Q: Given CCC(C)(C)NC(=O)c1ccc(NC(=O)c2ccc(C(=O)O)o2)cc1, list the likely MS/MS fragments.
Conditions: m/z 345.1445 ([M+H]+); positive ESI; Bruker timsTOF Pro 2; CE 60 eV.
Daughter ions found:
65.039 3
77.039 5
92.050 5
93.034 17
95.014 48
120.045 7
121.029 33
137.036 2
138.019 25
139.003 100
CCS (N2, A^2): 193.8
